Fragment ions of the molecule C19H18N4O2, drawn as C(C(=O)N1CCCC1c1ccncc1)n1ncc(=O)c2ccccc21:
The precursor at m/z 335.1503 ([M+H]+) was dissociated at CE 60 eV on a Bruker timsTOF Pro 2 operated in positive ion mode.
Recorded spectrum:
130.066 999 C9H8N+
147.092 473 C9H11N2+
132.045 416 C8H6NO+
93.058 386 C6H7N+
117.058 349 C8H7N+
132.081 243 C9H10N+
104.050 201 C7H6N+
119.061 197 C7H7N2+
106.065 196 C7H8N+
80.049 195 C5H6N+
148.100 189 C9H12N2+
77.039 175 C6H5+
Collision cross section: 171.6
